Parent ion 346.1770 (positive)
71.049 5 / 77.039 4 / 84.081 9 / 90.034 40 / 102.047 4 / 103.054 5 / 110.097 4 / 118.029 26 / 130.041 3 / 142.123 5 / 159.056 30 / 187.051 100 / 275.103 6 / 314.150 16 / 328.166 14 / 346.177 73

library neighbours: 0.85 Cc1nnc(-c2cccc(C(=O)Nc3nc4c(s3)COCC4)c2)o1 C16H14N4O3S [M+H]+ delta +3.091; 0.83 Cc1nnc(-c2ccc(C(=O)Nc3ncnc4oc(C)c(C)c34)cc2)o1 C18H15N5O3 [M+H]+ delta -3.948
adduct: [M+H]+
formula: C18H23N3O4
smiles: COCC1CN(C(=O)c2cccc(-c3nnc(C)o3)c2)CC(C)(C)O1
instrument: Bruker timsTOF Pro 2
collision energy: stepped 20/40/60 eV
ccs: 185.3
